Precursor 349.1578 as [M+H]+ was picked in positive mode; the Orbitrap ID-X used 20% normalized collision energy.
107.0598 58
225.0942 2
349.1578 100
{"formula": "C18H24N2O3S", "fragments": "107.0598 C6H7N2+", "name": "4-ethoxy-5-isopropyl-2-methyl-N-(4-pyridinylmethyl)benzenesulfonamide", "smiles": "S(=O)(=O)(NCc1ccncc1)c1cc(C(C)C)c(OCC)cc1C"}
